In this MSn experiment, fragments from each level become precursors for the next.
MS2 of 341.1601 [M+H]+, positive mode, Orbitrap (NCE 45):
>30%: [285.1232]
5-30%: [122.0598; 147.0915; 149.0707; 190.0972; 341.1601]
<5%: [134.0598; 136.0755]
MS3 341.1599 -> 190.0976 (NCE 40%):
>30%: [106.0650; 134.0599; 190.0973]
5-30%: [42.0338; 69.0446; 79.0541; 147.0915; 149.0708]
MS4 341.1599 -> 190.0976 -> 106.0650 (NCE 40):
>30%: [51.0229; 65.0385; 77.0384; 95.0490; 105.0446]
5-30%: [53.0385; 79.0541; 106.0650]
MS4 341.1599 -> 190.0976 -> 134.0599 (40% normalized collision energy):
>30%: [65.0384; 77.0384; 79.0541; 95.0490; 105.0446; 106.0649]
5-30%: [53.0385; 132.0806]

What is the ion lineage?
C18H21N4O3+ -(C8H9NO2)-> C10H12N3O+ -(C3H4N2O)-> C7H8N+
C18H21N4O3+ -(C8H9NO2)-> C10H12N3O+ -(C2H4N2)-> C8H8NO+
What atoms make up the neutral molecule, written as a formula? C18H20N4O3
What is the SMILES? COc1ccc(NC(=O)Cn2c(C)cc(-c3nnc(C)o3)c2C)cc1
